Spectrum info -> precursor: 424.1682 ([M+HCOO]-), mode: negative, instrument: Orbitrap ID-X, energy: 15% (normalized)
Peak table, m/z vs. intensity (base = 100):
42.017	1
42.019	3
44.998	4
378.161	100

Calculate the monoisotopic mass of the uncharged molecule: 379.1696. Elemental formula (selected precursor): C23H23FN3O4-. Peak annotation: 378.161 C22H21FN3O2-. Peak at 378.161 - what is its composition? C22H21FN3O2-. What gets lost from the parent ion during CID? CH2O2 (formic acid from the adduct) to 378.161. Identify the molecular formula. C22H22FN3O2. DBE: 13. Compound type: Indoles and derivatives / Indolecarboxylic acids and derivatives. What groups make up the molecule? amide, methoxy, benzene ring, indole, aryl fluoride. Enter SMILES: COCCn1cc(C(=O)NCCc2c[nH]c3ccc(F)cc23)c2ccccc21.
